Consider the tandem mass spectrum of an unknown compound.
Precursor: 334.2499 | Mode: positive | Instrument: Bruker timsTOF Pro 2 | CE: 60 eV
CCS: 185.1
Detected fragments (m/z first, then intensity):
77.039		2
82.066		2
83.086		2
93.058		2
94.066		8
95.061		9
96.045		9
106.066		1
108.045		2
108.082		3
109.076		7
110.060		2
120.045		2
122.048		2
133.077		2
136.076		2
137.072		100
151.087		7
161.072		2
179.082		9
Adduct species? [M+H]+. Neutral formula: C19H31N3O2. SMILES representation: Cc1nc(=O)[nH]c(C)c1CCC(=O)NC(C)C(C)C1CCCCC1. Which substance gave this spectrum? N-(3-cyclohexylbutan-2-yl)-3-(4,6-dimethyl-2-oxo-1,2-dihydropyrimidin-5-yl)propanamide.
